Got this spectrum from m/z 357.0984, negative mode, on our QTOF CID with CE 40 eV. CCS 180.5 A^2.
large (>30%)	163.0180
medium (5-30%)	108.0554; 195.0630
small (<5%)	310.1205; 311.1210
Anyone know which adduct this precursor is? [M-H]-
Computed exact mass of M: 358.1053
Formula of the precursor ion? C15H13F4N4O2-
Fragment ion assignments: 163.0180 C7H3F4-, 108.0554 C5H6N3-
The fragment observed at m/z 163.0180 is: C7H3F4-
Which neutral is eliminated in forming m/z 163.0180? C8H10N4O2
Molecular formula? C15H14F4N4O2
double_bond_equivalents: 9
Which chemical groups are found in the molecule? amide, benzene ring, trifluoromethyl, aryl fluoride
Structure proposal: O=C(NCC1CCOC1c1ncn[nH]1)c1ccc(F)cc1C(F)(F)F
